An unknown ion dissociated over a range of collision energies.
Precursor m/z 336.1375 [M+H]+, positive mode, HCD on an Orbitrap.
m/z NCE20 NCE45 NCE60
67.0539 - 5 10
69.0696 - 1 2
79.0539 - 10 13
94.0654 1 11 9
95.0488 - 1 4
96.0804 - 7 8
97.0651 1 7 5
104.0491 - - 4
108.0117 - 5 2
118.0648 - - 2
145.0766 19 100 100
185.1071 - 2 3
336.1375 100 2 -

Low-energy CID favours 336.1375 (C16H22N3O3S+), whereas high-energy CID favours 145.0766 (C9H9N2+).
Question: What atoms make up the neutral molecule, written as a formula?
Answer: C16H21N3O3S
Question: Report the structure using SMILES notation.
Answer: CS(=O)(=O)NC1CC(Cn2ccnc2-c2ccccc2)CC1O
